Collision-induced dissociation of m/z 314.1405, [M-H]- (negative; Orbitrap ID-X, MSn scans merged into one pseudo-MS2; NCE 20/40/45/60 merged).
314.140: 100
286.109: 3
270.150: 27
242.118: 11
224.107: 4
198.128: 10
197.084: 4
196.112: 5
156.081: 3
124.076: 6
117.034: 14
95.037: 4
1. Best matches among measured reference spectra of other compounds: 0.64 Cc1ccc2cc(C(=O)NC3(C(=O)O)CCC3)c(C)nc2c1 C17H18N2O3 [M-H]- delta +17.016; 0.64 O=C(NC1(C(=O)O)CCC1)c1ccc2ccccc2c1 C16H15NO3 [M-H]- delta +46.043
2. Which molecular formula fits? C18H21NO4
3. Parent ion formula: C18H20NO4-
4. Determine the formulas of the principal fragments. 286.109 C16H16NO4-, 270.150 C17H20NO2-, 242.118 C15H16NO2-, 224.107 C15H14NO-, 198.128 C14H16N-, 197.084 C13H11NO-, 196.112 C14H14N-, 156.081 C11H10N-
5. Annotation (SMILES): CCCn1c(C)c(C(=O)OCC)c(O)c(-c2ccccc2)c1=O
6. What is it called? ethyl 4-hydroxy-2-methyl-6-oxo-5-phenyl-1-propyl-1,6-dihydro-3-pyridinecarboxylate
